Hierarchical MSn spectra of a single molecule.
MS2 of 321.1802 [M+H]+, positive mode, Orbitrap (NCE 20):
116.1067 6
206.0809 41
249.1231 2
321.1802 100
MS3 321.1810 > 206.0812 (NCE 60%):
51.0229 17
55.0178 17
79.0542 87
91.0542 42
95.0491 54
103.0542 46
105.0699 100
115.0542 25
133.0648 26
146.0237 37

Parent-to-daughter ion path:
C17H25N2O4+ -(C6H13NO)-> C11H12NO3+
{"formula": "C17H24N2O4", "smiles": "CC1CCOCCN1C(=O)c1coc2c1C(=O)NCC(C)(C)C2"}
